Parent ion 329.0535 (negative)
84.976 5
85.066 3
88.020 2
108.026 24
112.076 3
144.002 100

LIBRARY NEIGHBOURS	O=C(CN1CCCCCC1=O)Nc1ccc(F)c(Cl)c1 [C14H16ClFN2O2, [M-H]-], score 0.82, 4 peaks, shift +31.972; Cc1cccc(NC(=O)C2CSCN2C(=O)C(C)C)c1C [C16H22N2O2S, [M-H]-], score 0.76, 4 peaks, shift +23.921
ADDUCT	[M-H]-
FORMULA	C14H16ClFN2O2S
FRAGMENTS	144.002 C6H4ClFN-; 108.026 C6H3FN-
SMILES	Clc1ccc(F)cc1NC(=O)C1CSCN1C(=O)CCC
INSTRUMENT	Bruker timsTOF Pro 2
COLLISION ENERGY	60 eV
CCS	171.4
